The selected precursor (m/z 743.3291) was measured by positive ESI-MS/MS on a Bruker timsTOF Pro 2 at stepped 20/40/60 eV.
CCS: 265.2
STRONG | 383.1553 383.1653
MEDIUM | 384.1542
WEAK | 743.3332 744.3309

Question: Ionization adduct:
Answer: [2M+Na]+
Question: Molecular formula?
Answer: C20H20N6O
Question: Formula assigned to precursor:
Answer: C40H40N12NaO2+
